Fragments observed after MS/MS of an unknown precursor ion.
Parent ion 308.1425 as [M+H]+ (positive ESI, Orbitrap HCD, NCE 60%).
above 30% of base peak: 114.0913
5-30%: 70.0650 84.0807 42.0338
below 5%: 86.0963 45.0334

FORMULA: C15H21N3O2S
SMILES: CCOc1ccc2nc(SCCN3CCOCC3)[nH]c2c1
NAME: Fabomotizole
